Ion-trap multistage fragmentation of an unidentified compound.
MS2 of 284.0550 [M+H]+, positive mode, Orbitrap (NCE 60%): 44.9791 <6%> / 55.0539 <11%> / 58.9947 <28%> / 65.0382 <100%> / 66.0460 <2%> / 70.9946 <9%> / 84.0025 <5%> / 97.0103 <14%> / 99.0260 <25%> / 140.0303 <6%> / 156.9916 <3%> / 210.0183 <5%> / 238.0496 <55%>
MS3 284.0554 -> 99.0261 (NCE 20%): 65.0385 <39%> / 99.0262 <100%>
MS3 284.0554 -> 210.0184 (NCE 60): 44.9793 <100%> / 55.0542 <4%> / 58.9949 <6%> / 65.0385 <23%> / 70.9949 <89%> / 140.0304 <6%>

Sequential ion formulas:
C13H12F2NO2S+ -(C3H6O2)-> C10H6F2NS+
Assigned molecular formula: C13H11F2NO2S. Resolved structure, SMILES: OC(=O)C(C)(C)c1csc(-c2c(F)cccc2F)n1.
